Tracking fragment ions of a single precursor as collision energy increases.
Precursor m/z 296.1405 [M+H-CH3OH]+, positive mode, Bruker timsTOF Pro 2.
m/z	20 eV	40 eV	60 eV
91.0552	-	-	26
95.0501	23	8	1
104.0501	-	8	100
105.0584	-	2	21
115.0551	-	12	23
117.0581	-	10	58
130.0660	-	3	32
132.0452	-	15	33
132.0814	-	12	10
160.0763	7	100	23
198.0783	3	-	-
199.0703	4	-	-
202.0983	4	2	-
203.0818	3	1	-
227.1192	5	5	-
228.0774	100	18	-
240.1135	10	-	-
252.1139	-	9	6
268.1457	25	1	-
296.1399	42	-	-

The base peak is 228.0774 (C12H10N3O2+) when the collision energy is low and 104.0501 (C7H6N+) when it is high.
Q: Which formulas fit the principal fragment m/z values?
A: 268.1457 C16H18N3O+; 240.1135 C14H14N3O+; 228.0774 C12H10N3O2+; 160.0763 C10H10NO+; 132.0814 C9H10N+; 132.0452 C8H6NO+; 130.0660 C9H8N+; 117.0581 C8H7N+
Q: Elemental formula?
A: C18H21N3O3
Q: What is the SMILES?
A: COC(C)(c1nc(-c2cccc(N3CCCC3=O)c2)no1)C1CC1
